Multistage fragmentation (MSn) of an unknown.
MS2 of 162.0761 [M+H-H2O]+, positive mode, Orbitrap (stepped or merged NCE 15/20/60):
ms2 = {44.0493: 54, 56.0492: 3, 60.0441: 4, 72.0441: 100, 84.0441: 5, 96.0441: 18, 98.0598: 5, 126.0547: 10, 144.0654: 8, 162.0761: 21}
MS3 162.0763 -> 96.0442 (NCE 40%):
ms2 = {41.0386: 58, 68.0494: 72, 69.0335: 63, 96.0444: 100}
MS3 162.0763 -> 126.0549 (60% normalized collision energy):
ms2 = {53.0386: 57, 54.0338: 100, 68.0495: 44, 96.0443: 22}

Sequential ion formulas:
C6H12NO4+ -(CH6O3)-> C5H6NO+
C6H12NO4+ -(H4O2)-> C6H8NO2+
What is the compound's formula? C6H13NO5
Structural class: Carbohydrates and carbohydrate conjugates
What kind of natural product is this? Carbohydrates / Aminosugars and aminoglycosides / Aminosugars
Any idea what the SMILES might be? NC1C(O)OC(CO)C(O)C1O
Structure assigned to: D-Galactosamine
What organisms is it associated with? Escherichia coli
